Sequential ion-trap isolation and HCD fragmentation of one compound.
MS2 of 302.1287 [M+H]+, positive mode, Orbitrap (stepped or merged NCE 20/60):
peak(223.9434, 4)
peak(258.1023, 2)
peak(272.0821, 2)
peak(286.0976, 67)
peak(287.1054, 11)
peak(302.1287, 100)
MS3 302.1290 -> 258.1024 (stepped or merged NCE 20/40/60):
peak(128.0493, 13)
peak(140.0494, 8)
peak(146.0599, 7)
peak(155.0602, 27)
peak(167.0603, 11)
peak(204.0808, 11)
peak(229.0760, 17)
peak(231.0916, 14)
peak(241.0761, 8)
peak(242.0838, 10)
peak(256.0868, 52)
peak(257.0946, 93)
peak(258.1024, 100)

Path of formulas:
C19H16N3O+ -(C2H4O)-> C17H12N3+
{"formula": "C19H15N3O", "np_class": "Alkaloids > Tryptophan alkaloids", "smiles": "CN1C2=C3N=c4ccccc4=C3CCN2C(=O)c2ccccc21", "name": "Dehydroevodiamine"}
